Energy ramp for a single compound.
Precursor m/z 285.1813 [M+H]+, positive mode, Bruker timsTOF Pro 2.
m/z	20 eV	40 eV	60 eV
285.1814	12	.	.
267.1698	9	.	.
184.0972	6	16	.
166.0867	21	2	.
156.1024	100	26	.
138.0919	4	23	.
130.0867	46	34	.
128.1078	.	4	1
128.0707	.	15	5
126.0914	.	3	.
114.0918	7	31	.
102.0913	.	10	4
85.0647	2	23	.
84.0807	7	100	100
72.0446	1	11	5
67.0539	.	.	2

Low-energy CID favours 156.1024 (C8H14NO2+), whereas high-energy CID favours 84.0807 (C5H10N+).
What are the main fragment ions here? 184.0972 C9H14NO3+, 166.0867 C9H12NO2+, 156.1024 C8H14NO2+, 138.0919 C8H12NO+, 130.0867 C6H12NO2+, 128.0707 C6H10NO2+, 114.0918 C6H12NO+, 102.0913 C5H12NO+. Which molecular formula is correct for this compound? C14H24N2O4. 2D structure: CC(C)(C)C(=O)NCCC(=O)N1CCCCC1C(=O)O.
